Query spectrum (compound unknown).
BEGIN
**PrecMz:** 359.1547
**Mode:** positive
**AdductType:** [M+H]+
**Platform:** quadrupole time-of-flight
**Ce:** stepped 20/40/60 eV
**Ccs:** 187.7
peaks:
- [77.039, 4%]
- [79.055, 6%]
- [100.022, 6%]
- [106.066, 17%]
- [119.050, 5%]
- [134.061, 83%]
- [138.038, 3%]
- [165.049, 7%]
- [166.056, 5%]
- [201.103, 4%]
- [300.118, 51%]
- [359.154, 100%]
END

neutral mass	358.1463
fragments	300.118 C16H18N3OS+; 165.049 C8H9N2S+; 134.061 C8H8NO+; 106.066 C7H8N+; 100.022 C4H6NS+
diagnostic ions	77.039 = phenyl
formula	C18H22N4O2S
rdbe	10
groups	amide, tertiary amine, benzene ring, pyrrolidine, thiazole
smiles	CC(=O)NC1(c2nc(C)cs2)CCN(Cc2cccc(C(N)=O)c2)C1
